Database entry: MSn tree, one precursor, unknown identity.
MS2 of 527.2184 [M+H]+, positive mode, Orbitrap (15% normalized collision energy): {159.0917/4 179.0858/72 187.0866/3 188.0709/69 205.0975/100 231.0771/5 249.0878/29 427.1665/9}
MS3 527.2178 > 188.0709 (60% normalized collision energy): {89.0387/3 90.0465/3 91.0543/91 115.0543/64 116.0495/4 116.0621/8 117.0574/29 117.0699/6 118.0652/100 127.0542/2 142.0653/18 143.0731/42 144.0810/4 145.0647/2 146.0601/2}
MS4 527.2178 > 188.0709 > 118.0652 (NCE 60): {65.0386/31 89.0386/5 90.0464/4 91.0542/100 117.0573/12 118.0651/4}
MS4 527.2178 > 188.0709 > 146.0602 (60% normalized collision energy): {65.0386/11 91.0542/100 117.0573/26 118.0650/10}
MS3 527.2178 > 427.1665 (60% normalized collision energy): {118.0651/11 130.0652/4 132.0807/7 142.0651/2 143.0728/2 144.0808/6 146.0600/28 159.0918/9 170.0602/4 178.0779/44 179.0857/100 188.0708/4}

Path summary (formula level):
C31H31N2O6+ -(C20H21NO4)-> C11H10NO2+ -(C3H2O2)-> C8H8N+
C31H31N2O6+ -(C20H21NO4)-> C11H10NO2+ -(C2H2O)-> C9H8NO+
C31H31N2O6+ -(C5H8O2)-> C26H23N2O4+
1. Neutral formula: C31H30N2O6
2. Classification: Fluorenes
3. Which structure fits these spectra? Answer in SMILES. CC(C)(C)OC(=O)n1cc(CC(NC(=O)OCC2c3ccccc3-c3ccccc32)C(=O)O)c2ccccc21
4. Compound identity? Fmoc-D-Trp(Boc)-OH
